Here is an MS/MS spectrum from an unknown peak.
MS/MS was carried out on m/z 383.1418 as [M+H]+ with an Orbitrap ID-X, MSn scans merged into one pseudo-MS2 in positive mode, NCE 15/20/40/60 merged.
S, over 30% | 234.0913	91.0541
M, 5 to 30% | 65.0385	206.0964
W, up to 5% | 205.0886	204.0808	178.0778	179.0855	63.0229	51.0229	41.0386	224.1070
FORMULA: C21H22N2O3S
SMILES: CSCCC(NC(=O)c1ccc2ccn(Cc3ccccc3)c2c1)C(=O)O
